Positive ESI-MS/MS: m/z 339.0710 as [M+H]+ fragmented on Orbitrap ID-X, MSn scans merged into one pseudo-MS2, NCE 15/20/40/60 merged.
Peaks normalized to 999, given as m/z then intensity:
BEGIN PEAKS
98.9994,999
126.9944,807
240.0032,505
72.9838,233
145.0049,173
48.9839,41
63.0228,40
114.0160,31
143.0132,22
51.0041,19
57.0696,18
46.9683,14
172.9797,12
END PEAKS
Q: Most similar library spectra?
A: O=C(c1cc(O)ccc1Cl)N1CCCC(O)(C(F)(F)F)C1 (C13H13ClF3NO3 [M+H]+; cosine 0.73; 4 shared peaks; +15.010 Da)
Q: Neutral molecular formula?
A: C13H14ClF3N2O3
Q: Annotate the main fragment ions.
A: 240.0032 C8H6ClF3NO2+, 145.0049 C6H6ClO2+, 126.9944 C6H4ClO+, 114.0160 C2H3F3NO+, 98.9994 C5H4Cl+, 63.0228 C5H3+
Q: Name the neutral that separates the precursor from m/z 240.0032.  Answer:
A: C5H9NO
Q: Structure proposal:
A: CCC(C)NC(=O)NC1(C(F)(F)F)Oc2ccc(Cl)cc2O1
